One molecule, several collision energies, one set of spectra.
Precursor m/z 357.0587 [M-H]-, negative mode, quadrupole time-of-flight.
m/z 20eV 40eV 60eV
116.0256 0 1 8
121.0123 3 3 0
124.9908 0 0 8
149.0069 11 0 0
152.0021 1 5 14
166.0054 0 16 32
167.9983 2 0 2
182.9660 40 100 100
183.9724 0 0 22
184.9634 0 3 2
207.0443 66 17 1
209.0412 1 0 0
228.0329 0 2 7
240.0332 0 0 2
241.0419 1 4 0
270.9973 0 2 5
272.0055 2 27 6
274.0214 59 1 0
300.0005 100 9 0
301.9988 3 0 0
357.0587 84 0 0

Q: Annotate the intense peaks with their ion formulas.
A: 300.0005 C14H7ClN3OS-; 274.0214 C13H9ClN3S-; 272.0055 C13H7ClN3S-; 152.0021 C6H3ClN3-; 149.0069 C8H5OS-
Q: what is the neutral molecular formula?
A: C17H15ClN4OS
Q: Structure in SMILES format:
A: O=C(NC1CC1)C(Sc1nc2ncc(Cl)cc2[nH]1)c1ccccc1
